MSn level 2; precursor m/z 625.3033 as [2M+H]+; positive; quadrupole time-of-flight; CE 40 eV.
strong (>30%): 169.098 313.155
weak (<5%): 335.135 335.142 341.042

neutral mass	312.1474
formula	C18H20N2O3
fragments	313.155 C18H21N2O3+, 169.098 C8H13N2O2+
smiles	C(C)N1CCN(CCOc2ccc3ccccc3c2)C(=O)C1=O
